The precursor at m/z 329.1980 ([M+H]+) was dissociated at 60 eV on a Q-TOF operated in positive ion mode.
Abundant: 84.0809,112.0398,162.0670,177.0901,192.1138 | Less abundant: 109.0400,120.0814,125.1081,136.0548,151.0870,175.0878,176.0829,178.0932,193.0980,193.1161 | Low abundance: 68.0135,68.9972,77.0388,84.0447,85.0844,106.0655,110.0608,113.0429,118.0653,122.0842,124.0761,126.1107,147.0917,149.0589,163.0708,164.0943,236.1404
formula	C18H24N4O2
diagnostic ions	77.0388 = phenyl
smiles	Cc1nc(C(C)(C)C)[nH]c(=O)c1C(=O)NCCNc1ccccc1
